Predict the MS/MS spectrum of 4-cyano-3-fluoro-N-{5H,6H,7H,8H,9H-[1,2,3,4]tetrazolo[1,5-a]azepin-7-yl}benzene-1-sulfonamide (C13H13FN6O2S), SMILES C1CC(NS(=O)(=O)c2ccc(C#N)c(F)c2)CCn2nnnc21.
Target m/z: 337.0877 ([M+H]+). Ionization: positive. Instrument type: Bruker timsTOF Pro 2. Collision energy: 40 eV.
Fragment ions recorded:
# +++ [over 30%]
120.0250 [C7H3FN+] 148.0310 109.0765 183.9868 [C7H3FNO2S+] 110.0838
# ++ [5 to 30%]
81.0454 95.0615 92.0499 94.0658 100.0187 [C7H2N+] 67.0551 [C5H7+] 138.0356 201.0135 [C7H6FN2O2S+] 82.0660 [C5H8N+]
# + [up to 5%]
139.9968 [C6H3FNS+]
CCS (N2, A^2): 182.1
